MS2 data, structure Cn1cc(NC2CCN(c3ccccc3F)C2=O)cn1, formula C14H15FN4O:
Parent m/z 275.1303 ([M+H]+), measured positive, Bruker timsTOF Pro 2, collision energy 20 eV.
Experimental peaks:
83.0615 <6> [C4H7N2+]; 95.0611 <3>; 97.0644 <4>; 124.0566 <20> [C7H7FN+]; 124.0875 <83>
136.0877 <5>; 176.0512 <4> [C10H7FNO+]; 206.1095 <6>; 244.0889 <8> [C13H11FN3O+]; 257.1207 <7> [C14H14FN4+]
258.1041 <5> [C14H13FN3O+]; 275.1307 <100> [C14H16FN4O+]
